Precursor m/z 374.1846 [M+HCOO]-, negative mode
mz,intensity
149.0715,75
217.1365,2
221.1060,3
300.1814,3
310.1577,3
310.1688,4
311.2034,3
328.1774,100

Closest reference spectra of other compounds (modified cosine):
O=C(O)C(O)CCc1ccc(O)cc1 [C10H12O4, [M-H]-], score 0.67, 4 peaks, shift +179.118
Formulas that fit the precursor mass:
C9H25ClFN9O (+2.8 ppm), C17H23N5O2 (+3.7 ppm), C14H27ClF3N3 (+5.6 ppm), C12H24ClN9 (+6.3 ppm), C11H28FN5O3S (-10.0 ppm); 25 CHNOPSFCl formulas within 10 ppm
Best-fit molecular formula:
C17H23N5O2
Top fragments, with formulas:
328.1774 C17H22N5O2-, 310.1688 C17H20N5O-, 149.0715 C8H9N2O-
Give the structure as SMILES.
Cc1ccc(C(=O)NCC2CC(c3nncn3C)CC2O)c(C)n1
Which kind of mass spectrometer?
Bruker timsTOF Pro 2
CE:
40 eV
Collision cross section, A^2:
267.5
